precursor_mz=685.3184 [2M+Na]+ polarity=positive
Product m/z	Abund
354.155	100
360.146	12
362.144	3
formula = C16H21N5O3
precursor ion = C32H42N10NaO6+
instrument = Bruker timsTOF Pro 2
collision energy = 20 eV
ccs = 242.9
